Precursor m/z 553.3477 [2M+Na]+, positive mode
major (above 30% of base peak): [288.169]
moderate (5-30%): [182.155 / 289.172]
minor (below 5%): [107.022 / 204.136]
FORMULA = C14H23N3O2
FRAGMENTS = 288.169 C14H23N3NaO2+, 182.155 C11H20NO+
GROUPS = alcohol, tertiary amine, pyrrolidine
SMILES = Cc1nnc(C2CC(O)CN2CC2CCCCC2)o1
INSTRUMENT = Bruker timsTOF Pro 2
COLLISION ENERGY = stepped 20/40/60 eV
CCS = 227.8
